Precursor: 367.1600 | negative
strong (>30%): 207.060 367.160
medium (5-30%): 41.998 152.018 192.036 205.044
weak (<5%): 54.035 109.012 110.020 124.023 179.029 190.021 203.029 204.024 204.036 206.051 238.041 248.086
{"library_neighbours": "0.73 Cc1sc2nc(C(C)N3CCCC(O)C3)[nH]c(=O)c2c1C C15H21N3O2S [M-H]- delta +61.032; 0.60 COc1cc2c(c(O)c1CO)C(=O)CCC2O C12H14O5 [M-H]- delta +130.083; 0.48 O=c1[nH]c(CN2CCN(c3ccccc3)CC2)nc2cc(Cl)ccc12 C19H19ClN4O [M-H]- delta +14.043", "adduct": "[M-H]-", "neutral_mass": "368.1671", "formula": "C20H24N4OS", "precursor_ion": "C20H23N4OS-", "fragments": "207.060 C10H11N2OS-; 205.044 C10H9N2OS-; 192.036 C9H8N2OS-; 41.998 CNO-", "diagnostic_ions": "41.998 = cyanate", "smiles": "Cc1sc2nc(C(C)N3CC(N)C(c4ccccc4)C3)[nH]c(=O)c2c1C", "instrument": "Orbitrap ID-X, MSn scans merged into one pseudo-MS2", "collision_energy": "NCE 20/40/45/60 merged"}
